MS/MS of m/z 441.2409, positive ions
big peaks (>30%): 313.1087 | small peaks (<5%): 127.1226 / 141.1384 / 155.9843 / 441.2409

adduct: [M+H]+
formula: C26H28N6O
fragments: 313.1087 C19H13N4O+, 127.1226 C7H15N2+
class: Organoheterocyclic compounds > Benzopyrazoles > Indazoles
smiles: CC(C)N1CCN(Cc2cnc(-c3cc(-c4cccc5[nH]ccc45)cc4[nH]ncc34)o2)CC1
name: nemiralisib
instrument: Orbitrap ID-X
collision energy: NCE 20%
